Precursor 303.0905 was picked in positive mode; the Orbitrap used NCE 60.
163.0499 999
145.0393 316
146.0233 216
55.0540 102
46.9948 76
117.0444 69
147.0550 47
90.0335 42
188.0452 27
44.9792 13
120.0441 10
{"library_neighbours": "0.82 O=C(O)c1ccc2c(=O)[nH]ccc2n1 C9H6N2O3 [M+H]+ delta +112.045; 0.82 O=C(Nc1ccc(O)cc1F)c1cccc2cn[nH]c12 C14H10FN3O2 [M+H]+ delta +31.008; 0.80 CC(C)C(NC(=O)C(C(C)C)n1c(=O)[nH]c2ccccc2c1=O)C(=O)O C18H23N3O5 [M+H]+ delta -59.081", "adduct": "[M+H]+", "formula": "C14H14N4O2S", "rdbe": "10", "smiles": "CCCCSc1nc(=O)c2nc3ccccc3c(=O)n2[nH]1"}
